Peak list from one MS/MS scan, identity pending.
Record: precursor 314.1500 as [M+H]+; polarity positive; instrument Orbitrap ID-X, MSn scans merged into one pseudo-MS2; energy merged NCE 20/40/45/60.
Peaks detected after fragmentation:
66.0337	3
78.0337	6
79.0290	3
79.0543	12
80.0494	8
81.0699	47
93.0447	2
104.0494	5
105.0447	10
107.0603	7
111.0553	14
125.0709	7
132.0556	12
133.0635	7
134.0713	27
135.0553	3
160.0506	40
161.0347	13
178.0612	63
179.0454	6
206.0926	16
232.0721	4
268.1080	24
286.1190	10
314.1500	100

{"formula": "C17H19N3O3", "smiles": "CCOC(=O)c1cnn2ccc(NC(=O)C3CC=CCC3)cc12"}
